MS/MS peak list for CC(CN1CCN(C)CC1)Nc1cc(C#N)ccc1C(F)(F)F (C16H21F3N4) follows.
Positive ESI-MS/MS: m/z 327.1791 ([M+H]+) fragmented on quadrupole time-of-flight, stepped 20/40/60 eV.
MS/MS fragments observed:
70.065; 230 | 84.081; 63 | 97.076; 184 | 98.084; 147 | 98.097; 287 | 101.108; 82 | 126.116; 79 | 141.139; 1000 | 152.031; 153 | 159.036; 76 | 179.042; 140 | 193.076; 105 | 207.074; 249 | 227.080; 94 | 267.161; 89 | 307.173; 246 | 327.180; 814
